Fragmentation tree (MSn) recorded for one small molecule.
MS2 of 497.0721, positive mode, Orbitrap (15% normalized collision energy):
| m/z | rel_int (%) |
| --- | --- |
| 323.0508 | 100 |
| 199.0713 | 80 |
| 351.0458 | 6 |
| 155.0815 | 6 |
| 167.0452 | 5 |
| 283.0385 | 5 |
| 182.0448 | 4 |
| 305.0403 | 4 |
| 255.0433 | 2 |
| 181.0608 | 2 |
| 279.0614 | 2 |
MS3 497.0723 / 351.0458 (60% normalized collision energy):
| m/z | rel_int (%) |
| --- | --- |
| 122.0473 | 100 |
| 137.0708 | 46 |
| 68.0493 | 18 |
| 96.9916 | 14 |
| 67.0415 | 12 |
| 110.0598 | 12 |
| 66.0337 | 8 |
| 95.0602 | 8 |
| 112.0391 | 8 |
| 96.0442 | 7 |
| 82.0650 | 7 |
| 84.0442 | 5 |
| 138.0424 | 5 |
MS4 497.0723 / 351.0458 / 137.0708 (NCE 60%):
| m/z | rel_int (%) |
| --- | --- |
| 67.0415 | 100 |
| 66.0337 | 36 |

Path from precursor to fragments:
C15H19F2N6O7S2+, minus C3H6N4OS gives C12H13F2N2O6S+
{"adduct": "[M+H]+", "formula": "C15H18F2N6O7S2", "class": "Amino acids, peptides, and analogues", "smiles": "COC1(NC(=O)CSC(F)F)C(=O)N2C(C(=O)O)=C(CSc3nnnn3CCO)COC21", "name": "Flomoxef"}
